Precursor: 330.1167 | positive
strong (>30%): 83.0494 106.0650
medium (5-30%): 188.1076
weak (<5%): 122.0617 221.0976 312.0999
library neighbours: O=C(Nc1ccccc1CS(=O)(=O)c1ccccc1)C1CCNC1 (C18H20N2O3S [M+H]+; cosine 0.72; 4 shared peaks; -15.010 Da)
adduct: [M+H]+
neutral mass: 329.1086
formula: C18H19NO3S
smiles: CC1CC1C(=O)Nc1ccccc1CS(=O)(=O)c1ccccc1
instrument: Bruker timsTOF Pro 2
collision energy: 20 eV
ccs: 186.5
